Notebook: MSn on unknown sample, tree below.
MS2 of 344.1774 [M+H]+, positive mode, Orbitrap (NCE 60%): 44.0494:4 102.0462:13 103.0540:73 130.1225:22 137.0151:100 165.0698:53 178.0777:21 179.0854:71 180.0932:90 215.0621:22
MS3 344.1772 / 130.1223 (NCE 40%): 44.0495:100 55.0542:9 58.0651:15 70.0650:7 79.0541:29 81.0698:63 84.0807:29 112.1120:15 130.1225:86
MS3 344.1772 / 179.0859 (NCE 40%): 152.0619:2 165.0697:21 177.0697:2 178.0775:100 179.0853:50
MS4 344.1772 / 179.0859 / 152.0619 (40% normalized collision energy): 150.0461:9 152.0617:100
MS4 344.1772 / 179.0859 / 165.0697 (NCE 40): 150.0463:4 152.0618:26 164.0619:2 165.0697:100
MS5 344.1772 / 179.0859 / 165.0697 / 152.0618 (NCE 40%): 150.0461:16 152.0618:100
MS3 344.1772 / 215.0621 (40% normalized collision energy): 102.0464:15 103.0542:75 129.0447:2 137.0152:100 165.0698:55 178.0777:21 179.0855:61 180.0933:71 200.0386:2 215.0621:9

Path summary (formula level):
C21H27ClNO+, minus C14H11Cl gives C7H16NO+
C21H27ClNO+, minus C7H16ClNO gives C14H11+, minus C2H3 gives C12H8+
C21H27ClNO+, minus C7H16ClNO gives C14H11+, minus CH2 gives C13H9+, minus CH gives C12H8+
C21H27ClNO+, minus C7H15NO gives C14H12Cl+
Q: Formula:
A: C21H26ClNO
Q: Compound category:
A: Diphenylmethanes
Q: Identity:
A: clemastine
Q: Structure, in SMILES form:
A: CN1CCCC1CCOC(C)(c1ccccc1)c1ccc(Cl)cc1
